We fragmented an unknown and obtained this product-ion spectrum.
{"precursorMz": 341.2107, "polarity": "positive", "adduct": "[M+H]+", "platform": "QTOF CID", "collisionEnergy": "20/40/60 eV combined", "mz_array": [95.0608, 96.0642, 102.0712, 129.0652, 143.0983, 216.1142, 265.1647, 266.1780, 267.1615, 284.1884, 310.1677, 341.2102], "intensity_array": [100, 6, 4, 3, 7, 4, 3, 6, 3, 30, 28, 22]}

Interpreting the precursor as [M+H]+ gives M = 341.2107 - 1.0073, i.e. 340.2034 Da.
33 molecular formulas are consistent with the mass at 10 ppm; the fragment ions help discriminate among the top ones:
C17H29ClN4O +1.3 ppm, 82%
C16H29N4O2P +1.8 ppm, 89%
C15H25FN6O2 +3.3 ppm, 96%
C18H24N6O +6.7 ppm, 90%
m/z 143.0983 fits C7H12FN2+ from C15H25FN6O2 but has no sub-formula in C18H24N6O.
C15H25FN6O2 was retained as the molecular formula: +3.3 ppm, RDBE 6, best fragment agreement.
The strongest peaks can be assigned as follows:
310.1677 C14H21FN5O2+, loss of methylamine (CH5N)
284.1884 C13H23FN5O+, loss of C2H3NO
266.1780 C13H21FN5+, loss of C2H5NO2
143.0983 C7H12FN2+, loss of C8H14N4O2
95.0608 C5H7N2+, loss of C10H19FN4O2
Substructures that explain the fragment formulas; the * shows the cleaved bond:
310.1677 *C(=O)NCCC(=O)NCC1CC(F)CN1Cc1ccnn1C
284.1884 *NCCC(=O)NCC1CC(F)CN1Cc1ccnn1C
95.0608 *Cc1ccnn1C
Conclusion: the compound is CNC(=O)NCCC(=O)NCC1CC(F)CN1Cc1ccnn1C, formula C15H25FN6O2.
